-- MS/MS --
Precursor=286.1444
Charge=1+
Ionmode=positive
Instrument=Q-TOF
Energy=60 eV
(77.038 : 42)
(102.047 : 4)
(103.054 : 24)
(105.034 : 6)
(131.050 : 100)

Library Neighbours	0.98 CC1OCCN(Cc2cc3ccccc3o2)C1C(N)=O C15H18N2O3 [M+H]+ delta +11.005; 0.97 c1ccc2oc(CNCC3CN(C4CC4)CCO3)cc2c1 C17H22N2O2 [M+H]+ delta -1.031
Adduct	[M+H]+
Formula	C17H19NO3
Smiles	O=C(O)C12CCCC1CN(Cc1cc3ccccc3o1)C2
